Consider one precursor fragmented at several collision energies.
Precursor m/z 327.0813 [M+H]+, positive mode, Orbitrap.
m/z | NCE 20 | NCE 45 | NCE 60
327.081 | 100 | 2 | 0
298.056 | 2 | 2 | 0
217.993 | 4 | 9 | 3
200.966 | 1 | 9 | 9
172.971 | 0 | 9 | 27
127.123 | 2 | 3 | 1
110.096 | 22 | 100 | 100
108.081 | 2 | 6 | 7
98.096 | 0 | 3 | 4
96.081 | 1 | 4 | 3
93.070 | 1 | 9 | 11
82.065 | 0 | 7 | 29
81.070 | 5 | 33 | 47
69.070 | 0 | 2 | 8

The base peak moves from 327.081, C13H20BrN4O+, at the lowest energy to 110.096, C7H12N+, at the highest.
- Which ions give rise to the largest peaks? 172.971 C5H6BrN2+; 110.096 C7H12N+; 93.070 C7H9+; 82.065 C5H8N+; 81.070 C6H9+
- Elemental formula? C13H19BrN4O
- In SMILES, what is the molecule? Cn1ncc(Br)c1CC(=O)NC12CCCC1NCC2
